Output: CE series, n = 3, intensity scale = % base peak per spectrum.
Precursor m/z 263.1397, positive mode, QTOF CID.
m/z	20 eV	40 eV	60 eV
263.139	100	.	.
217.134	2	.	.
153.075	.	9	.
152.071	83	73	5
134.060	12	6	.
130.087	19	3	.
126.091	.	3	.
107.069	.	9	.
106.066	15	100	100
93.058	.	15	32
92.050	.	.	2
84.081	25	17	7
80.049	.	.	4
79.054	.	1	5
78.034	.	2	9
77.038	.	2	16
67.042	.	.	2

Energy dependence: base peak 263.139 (C14H19N2O3+) at low CE -> 106.066 (C7H8N+) at high CE.
1. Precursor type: [M+H]+
2. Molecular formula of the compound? C14H18N2O3
3. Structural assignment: O=C(O)C1CCCCN1C(=O)CCc1ccncc1
